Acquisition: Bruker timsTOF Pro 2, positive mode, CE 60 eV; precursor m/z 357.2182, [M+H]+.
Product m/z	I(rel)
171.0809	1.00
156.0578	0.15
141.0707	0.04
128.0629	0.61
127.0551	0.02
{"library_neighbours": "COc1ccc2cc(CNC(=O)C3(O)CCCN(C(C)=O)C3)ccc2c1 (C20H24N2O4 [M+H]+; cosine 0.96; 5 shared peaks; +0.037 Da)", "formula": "C21H28N2O3", "precursor_ion": "C21H29N2O3+", "fragments": "171.0809 C12H11O+, 156.0578 C11H8O+, 141.0707 C11H9+, 128.0629 C10H8+", "smiles": "COc1ccc2cc(CN3CCCC(O)(CC(=O)N(C)C)C3)ccc2c1"}
